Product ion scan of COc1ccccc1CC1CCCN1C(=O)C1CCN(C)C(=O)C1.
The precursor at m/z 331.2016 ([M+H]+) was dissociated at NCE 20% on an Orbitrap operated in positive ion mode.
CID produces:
dominant	140.0704 [C7H10NO2+]; 331.2016 [C19H27N2O3+]
intermediate	121.0647 [C8H9O+]; 192.1381 [C12H18NO+]
minor	157.0972 [C7H13N2O2+]; 223.1443 [C12H19N2O2+]
